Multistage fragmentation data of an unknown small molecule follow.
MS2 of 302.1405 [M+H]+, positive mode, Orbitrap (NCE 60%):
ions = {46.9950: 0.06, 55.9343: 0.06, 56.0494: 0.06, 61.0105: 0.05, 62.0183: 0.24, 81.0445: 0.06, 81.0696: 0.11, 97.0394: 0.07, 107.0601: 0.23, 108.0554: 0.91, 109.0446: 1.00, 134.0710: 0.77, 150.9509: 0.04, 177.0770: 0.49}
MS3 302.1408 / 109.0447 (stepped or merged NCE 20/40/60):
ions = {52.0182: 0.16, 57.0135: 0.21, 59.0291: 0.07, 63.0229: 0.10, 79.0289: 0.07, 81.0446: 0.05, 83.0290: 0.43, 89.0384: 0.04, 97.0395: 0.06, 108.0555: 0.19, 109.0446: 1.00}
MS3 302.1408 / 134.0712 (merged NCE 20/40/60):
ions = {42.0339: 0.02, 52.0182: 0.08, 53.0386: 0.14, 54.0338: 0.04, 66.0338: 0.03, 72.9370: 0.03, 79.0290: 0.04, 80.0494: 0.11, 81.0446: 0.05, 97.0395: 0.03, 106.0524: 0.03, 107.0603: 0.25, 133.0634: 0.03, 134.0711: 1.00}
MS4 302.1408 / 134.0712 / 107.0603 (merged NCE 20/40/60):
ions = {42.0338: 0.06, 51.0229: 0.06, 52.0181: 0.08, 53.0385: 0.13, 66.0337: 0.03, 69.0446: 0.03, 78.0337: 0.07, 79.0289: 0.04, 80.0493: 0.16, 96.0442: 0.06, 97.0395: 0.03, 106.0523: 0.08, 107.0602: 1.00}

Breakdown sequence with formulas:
C15H17FN5O+, minus C8H11N5O gives C7H6F+
C15H17FN5O+, minus C8H9FN2O gives C7H8N3+, minus CHN gives C6H7N2+
formula	C15H16FN5O
smiles	O=C(NCc1ccc(F)cc1)NC1CN(c2cnccn2)C1
